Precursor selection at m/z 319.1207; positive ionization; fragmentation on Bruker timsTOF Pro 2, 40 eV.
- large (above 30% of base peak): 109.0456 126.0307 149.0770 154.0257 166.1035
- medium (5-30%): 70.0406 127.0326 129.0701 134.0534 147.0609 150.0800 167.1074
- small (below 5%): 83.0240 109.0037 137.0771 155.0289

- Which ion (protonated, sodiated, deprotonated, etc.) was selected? [M+H]+
- Exact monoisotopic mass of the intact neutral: 318.1128
- Precursor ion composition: C15H16FN4O3+
- Fragment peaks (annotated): 154.0257 C5H4N3O3+, 149.0770 C10H10F+, 109.0456 C7H6F+
- What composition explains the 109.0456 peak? C7H6F+
- For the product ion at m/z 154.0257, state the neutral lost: C10H12FN
- Hallmark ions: 109.0456 = fluorobenzyl
- Which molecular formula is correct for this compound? C15H15FN4O3
- Calc. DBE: 10
- Which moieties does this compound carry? amide, benzene ring, pyrimidine, aryl fluoride
- Structure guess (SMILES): CC1c2cc(F)ccc2CCN1C(=O)c1[nH]c(=O)[nH]c(=O)c1N
